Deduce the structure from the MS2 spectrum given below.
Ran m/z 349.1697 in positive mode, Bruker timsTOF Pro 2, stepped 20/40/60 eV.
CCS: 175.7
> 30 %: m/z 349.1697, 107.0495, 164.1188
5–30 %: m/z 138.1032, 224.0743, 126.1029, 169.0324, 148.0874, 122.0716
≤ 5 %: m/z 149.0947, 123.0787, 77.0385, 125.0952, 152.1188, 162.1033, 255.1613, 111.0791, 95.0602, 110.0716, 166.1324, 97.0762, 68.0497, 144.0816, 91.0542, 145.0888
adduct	[M+H]+
diagnostic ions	77.0385 = phenyl
formula	C17H24N4O2S
name	N-[(4-methanesulfonylphenyl)methyl]-2-(propan-2-yl)-5H,6H,7H,8H-[1,2,4]triazolo[1,5-a]pyridin-6-amine
smiles	CC(C)c1nc2n(n1)CC(NCc1ccc(S(C)(=O)=O)cc1)CC2
